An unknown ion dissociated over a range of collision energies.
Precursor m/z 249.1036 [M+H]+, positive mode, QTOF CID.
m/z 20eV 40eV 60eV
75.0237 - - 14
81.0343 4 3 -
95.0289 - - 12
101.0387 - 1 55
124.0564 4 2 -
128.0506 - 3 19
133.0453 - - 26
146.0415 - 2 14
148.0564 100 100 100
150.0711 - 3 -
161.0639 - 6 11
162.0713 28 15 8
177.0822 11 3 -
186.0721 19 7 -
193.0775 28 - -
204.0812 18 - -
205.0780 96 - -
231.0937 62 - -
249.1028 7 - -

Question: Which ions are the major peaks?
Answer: 231.0937 C13H12FN2O+, 204.0812 C12H11FNO+, 186.0721 C12H9FN+, 162.0713 C10H9FN+, 161.0639 C10H8FN+, 148.0564 C9H7FN+, 146.0415 C9H5FN+, 95.0289 C6H4F+
Question: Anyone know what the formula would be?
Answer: C13H13FN2O2
Question: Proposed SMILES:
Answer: NC(=O)CN(Cc1ccco1)c1cccc(F)c1
